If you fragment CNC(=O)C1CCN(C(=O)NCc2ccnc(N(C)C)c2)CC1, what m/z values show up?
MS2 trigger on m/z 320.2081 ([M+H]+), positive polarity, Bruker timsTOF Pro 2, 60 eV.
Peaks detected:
{"masses": [84.0811,94.0654,112.0762,120.0686,121.0763,134.0479,135.0557,136.0999,162.0669,163.0745,176.0823,178.0982],
 "heights": [0.072,0.088,0.070,0.073,0.088,0.439,0.378,0.545,0.199,0.352,0.276,1.000],
 "ion": ["C5H10N+","C6H8N+","C6H10NO+","C7H8N2+","C7H9N2+","","C7H7N2O+","C8H12N2+","C8H8N3O+","","C9H10N3O+","C9H12N3O+"]}
